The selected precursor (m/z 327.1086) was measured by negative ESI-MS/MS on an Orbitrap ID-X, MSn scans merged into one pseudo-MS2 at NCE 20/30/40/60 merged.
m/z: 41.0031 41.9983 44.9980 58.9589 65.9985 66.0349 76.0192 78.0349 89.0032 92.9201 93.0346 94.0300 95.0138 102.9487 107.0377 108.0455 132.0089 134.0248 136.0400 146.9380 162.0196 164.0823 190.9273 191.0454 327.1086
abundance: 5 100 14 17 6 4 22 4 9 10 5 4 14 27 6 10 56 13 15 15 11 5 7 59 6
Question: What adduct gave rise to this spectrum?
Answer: [M-H]-
Question: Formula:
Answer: C16H16N4O4
Question: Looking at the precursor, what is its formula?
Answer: C16H15N4O4-
Question: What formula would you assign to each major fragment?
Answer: 191.0454 C9H7N2O3-; 162.0196 C8H4NO3-; 136.0400 C7H6NO2-; 134.0248 C7H4NO2-; 132.0089 C7H2NO2-; 76.0192 C5H2N-; 44.9980 CHO2-; 41.9983 CNO-
Question: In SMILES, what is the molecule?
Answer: O=C(Nc1ccc2c(c1)OCO2)N1CC(c2nc(C3CC3)no2)C1
